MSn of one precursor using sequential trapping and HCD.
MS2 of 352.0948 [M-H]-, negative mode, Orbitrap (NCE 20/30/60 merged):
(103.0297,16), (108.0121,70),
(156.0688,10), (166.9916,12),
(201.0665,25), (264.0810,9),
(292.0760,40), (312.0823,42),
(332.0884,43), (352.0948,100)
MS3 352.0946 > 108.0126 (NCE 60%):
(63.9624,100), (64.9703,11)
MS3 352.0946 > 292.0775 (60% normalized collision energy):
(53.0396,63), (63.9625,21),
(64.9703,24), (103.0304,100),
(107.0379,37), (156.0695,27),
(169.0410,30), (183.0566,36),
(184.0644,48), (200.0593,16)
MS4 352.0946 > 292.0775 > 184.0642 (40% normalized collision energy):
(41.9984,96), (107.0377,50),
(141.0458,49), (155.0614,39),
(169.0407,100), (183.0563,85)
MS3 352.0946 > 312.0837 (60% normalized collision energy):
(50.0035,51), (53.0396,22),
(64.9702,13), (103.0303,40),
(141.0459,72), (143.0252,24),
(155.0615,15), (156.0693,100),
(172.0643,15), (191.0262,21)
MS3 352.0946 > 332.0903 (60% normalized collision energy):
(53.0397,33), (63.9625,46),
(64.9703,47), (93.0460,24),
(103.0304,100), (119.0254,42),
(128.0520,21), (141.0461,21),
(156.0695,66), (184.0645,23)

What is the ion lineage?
C13H17F3N3O3S- -(C11H11F3N2O)-> C2H6NO2S-
C13H17F3N3O3S- -(F3H3)-> C13H14N3O3S-
C13H17F3N3O3S- -(F2H2)-> C13H15FN3O3S-
C13H17F3N3O3S- -(FH)-> C13H16F2N3O3S-
1. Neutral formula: C13H18F3N3O3S
2. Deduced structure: CCC(CC(F)(F)F)C(=O)Nc1ccc(S(=O)(=O)N(C)C)cn1
